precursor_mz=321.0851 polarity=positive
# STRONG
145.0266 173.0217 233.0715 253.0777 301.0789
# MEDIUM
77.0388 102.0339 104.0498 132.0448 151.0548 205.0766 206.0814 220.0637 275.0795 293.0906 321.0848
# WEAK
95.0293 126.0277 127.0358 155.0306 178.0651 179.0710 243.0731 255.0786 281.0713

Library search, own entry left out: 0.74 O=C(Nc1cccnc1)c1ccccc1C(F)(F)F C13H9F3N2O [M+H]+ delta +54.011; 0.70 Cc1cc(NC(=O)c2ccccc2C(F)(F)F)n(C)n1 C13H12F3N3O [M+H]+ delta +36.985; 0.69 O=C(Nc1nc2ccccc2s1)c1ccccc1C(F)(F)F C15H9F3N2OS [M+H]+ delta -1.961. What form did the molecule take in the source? [M+H]+. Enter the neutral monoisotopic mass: 320.0773. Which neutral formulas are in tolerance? C11H17FN4O2S2 (+0.4 ppm), C16H11F3N2O2 (+1.8 ppm), C13H18ClFN2O2S (+5.2 ppm), C9H14FN6O4P (-6.2 ppm); 80 CHNOPSFCl formulas within 10 ppm. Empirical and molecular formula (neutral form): C16H11F3N2O2. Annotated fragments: 301.0789 C16H11F2N2O2+; 293.0906 C15H12F3N2O+; 253.0777 C15H10FN2O+; 233.0715 C15H9N2O+; 205.0766 C14H9N2+; 173.0217 C8H4F3O+; 145.0266 C7H4F3+; 77.0388 C6H5+. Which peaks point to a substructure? 77.0388 = phenyl. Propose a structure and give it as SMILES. O=C1CN(C(=O)c2ccccc2C(F)(F)F)c2ccccc2N1. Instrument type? Bruker timsTOF Pro 2. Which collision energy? stepped 20/40/60 eV. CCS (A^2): 161.1.
